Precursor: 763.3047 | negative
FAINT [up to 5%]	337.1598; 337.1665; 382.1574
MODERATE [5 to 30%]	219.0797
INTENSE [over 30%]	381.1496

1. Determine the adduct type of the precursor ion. [2M-H]-
2. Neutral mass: 382.1562
3. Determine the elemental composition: C18H26N2O5S
4. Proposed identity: 3-({[1-(morpholin-4-yl)cyclopropyl]methyl}sulfamoyl)-4-(propan-2-yl)benzoic acid
5. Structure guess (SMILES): CC(C)c1ccc(C(=O)O)cc1S(=O)(=O)NCC1(N2CCOCC2)CC1
6. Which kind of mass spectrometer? Bruker timsTOF Pro 2
7. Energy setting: 40 eV
8. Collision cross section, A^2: 272.1
